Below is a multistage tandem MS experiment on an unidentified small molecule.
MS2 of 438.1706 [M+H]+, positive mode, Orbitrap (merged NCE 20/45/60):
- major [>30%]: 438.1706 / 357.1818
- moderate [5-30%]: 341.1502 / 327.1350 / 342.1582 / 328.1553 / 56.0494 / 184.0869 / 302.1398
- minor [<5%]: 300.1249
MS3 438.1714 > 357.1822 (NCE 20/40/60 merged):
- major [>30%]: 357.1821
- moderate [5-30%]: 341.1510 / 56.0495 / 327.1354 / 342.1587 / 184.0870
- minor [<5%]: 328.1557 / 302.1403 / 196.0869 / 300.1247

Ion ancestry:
C21H24N7O2S+ -(H3NO2S)-> C21H21N6+
What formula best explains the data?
C21H23N7O2S
Proposed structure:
Cc1ccc(Nc2nccc(N(C)c3ccc4c(C)n(C)nc4c3)n2)cc1S(N)(=O)=O
Compound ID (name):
Pazopanib
